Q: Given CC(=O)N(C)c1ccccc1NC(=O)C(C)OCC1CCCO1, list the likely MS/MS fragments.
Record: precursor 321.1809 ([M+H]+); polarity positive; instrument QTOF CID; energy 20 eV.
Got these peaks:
(279.171,100) C15H23N2O3+; (191.119,19) C11H15N2O+; (149.108,12) C9H13N2+; (165.103,12) C9H13N2O+; (159.093,11) C10H11N2+; (85.065,11) C5H9O+; (261.160,9) C15H21N2O2+; (129.091,5) C7H13O2+; (321.181,5) C17H25N2O4+; (177.103,4) C10H13N2O+; (195.114,2) C10H15N2O2+
Collision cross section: 171.1
